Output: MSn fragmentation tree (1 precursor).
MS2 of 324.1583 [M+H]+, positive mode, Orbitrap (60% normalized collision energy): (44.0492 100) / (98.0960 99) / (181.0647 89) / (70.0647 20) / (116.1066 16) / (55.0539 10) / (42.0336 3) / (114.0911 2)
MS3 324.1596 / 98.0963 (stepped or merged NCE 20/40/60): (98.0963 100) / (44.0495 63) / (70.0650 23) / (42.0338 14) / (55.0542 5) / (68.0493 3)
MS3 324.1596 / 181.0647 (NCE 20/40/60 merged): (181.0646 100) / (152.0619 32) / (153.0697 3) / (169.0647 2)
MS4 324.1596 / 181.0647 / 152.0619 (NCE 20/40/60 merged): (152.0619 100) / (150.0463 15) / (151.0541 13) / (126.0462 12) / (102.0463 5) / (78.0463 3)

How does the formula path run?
C20H22NO3+, minus C14H10O3 gives C6H12N+
C20H22NO3+, minus C7H13NO2 gives C13H9O+, minus CHO gives C12H8+
Q: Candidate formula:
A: C20H21NO3
Q: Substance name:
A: Xanthene-9-carboxylic acid, 1-methyl-4-piperidinyl ester
Q: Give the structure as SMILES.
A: c1cccc2c1C(C(=O)OC1CCN(C)CC1)c1ccccc1O2
